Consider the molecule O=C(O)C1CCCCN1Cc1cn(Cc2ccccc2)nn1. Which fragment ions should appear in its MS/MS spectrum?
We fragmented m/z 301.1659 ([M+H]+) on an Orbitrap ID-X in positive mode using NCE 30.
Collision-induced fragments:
MZ=84.0806|INT=179 [C5H10N+],MZ=91.0541|INT=361 [C7H7+],MZ=104.0493|INT=115 [C7H6N+],MZ=117.0698|INT=108,MZ=130.0862|INT=107 [C6H12NO2+],MZ=143.0729|INT=215,MZ=144.0806|INT=999,MZ=255.1603|INT=346 [C15H19N4+]
